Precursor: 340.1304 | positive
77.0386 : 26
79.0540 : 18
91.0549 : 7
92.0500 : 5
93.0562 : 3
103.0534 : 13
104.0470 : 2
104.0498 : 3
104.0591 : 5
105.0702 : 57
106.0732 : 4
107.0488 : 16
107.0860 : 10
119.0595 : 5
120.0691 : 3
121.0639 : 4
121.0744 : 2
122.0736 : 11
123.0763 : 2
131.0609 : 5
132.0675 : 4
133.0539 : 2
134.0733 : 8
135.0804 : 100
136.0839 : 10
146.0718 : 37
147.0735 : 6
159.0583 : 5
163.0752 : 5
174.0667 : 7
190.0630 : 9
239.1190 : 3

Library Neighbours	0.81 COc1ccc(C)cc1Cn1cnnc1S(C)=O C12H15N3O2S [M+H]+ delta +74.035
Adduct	[M+H]+
Neutral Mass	339.1219
Candidate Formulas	C14H24F2NO2PS (-0.6 ppm), C10H21F4N3O3S (-2.5 ppm), C18H17N3O4 (+3.6 ppm), C23H17NO2 (-8.3 ppm); 61 CHNOPSFCl formulas within 10 ppm
Formula	C18H17N3O4
Diagnostic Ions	77.0386 = phenyl
Rdbe	12
Smiles	c1cc(C)c(OCC(=O)Nc2cccc(-c3noc(=O)[nH]3)c2)cc1C
Name	2-(2,5-dimethylphenoxy)-N-[3-(5-oxo-4,5-dihydro-1,2,4-oxadiazol-3-yl)phenyl]acetamide
Instrument	Bruker timsTOF Pro 2
Collision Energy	20/40/60 eV combined
Ccs	198.2
